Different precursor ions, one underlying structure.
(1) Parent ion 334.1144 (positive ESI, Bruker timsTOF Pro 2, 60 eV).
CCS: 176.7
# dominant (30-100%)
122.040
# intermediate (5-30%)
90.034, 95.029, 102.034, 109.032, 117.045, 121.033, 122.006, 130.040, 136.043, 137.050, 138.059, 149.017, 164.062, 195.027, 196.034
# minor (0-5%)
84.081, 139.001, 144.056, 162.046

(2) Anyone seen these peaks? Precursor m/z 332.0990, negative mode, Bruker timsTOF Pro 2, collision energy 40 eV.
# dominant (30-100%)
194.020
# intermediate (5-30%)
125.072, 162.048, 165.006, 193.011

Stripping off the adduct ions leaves 333.1071 from 334.1144 as [M+H]+, 333.1063 from 332.0990 as [M-H]-.
FORMULA: C15H16FN5OS
FRAGMENTS: from the [M-H]- precursor, 194.020 C8H5FN3S-; 162.048 C8H5FN3-; 125.072 C6H9N2O-
SMILES: CC(C)Cc1nc(CSc2nnc(-c3ccccc3F)[nH]2)no1
